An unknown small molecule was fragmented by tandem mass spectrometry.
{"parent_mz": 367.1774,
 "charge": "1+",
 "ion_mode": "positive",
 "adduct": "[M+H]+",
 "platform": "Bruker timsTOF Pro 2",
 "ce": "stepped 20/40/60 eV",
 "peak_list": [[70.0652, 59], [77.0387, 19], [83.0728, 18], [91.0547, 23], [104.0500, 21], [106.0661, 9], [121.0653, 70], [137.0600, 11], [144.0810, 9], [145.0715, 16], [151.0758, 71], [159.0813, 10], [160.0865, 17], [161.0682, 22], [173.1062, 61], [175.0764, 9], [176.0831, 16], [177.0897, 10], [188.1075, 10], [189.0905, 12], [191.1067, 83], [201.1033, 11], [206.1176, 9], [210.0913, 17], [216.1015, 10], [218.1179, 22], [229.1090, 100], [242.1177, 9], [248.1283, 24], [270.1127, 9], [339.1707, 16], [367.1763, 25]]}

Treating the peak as [M+H]+ leaves a neutral of 367.1774 - 1.0073 = 366.1701 Da.
Mass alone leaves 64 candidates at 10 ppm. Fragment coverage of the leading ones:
C17H23FN4O4 -0.6 ppm, 97%
C13H22N10OS +0.7 ppm, 97%
C20H22N4O3 +2.5 ppm, 100%
C10H20F2N10O3 +3.6 ppm, 97%
Since C20H22N4O3 explains more fragment intensity than any rival, it was chosen (+2.5 ppm, RDBE 12).
Top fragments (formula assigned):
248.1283 C14H18NO3+, loss of C6H5N3
229.1090 C12H13N4O+, loss of C8H10O2
191.1067 C12H15O2+, loss of C8H8N4O
151.0758 C9H11O2+, loss of C11H12N4O
121.0653 C8H9O+, loss of C12H14N4O2
91.0547 C7H7+, loss of C13H16N4O3; benzyl/tropylium
70.0652 C4H8N+, loss of C16H15N3O3; pyrrolinium (proline/pyrrolidine immonium)
Annotation: COc1ccc(C2CCCN2C(=O)Cn2nnc3ccccc32)c(OC)c1, C20H22N4O3
